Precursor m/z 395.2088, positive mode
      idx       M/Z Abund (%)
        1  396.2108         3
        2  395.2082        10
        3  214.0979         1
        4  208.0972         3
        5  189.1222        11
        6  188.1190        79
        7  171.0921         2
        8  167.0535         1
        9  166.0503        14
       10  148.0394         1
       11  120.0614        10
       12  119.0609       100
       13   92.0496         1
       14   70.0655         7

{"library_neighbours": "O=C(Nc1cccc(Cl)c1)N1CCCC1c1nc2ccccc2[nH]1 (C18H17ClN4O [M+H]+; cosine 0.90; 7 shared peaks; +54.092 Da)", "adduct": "[M+H]+", "formula": "C22H26N4O3", "precursor_ion": "C22H27N4O3+", "fragments": "188.1190 C11H14N3+, 166.0503 C8H8NO3+, 119.0609 C7H7N2+", "groups": "ester, amide, benzene ring, pyrrolidine, imidazole", "smiles": "Cc1[nH]c(C(=O)N2CCCC2c2nc3ccccc3[nH]2)c(C)c1C(=O)OC(C)C", "instrument": "Bruker timsTOF Pro 2", "collision_energy": "stepped 20/40/60 eV", "ccs": "206.4"}
